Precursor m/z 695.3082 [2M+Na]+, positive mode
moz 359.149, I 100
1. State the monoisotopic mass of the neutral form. 336.1586
2. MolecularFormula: C19H20N4O2
3. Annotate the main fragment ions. 359.149 C19H20N4NaO2+
4. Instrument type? Bruker timsTOF Pro 2
5. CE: 20/40/60 eV combined
6. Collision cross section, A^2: 249.2
